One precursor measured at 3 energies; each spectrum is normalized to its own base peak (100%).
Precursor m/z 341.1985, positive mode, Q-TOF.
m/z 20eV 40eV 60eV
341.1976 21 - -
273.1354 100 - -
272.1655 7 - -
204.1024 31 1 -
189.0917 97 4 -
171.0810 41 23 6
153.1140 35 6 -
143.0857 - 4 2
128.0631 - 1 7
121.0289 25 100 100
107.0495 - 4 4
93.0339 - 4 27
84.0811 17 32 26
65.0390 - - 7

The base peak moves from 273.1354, C14H17N4O2+, at the lowest energy to 121.0289, C7H5O2+, at the highest.
- In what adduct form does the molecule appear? [M+H]+
- Major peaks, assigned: 273.1354 C14H17N4O2+, 204.1024 C12H14NO2+, 189.0917 C12H13O2+, 171.0810 C12H11O+, 153.1140 C7H13N4+, 121.0289 C7H5O2+, 93.0339 C6H5O+, 84.0811 C5H10N+
- Suggest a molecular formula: C19H24N4O2
- Name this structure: 1-[2-(cyclopentyloxy)benzoyl]-3-(1H-1,2,4-triazol-1-yl)piperidine
- In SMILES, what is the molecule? O=C(c1ccccc1OC1CCCC1)N1CCCC(n2cncn2)C1
